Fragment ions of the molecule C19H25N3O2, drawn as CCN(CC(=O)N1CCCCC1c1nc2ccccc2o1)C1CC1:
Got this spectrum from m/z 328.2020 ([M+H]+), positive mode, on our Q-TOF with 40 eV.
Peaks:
+++ above 30% of base peak: m/z 98.0968 [C6H12N+]
++ 5-30%: m/z 95.0862 187.0870 [C11H11N2O+] 272.1405 [C15H18N3O2+] 70.0649 [C4H8N+]
+ below 5%: m/z 326.1856 126.0918 [C7H12NO+] 67.0541 [C5H7+] 215.1182 [C13H15N2O+] 243.1116 [C14H15N2O2+] 104.0499 [C7H6N+]
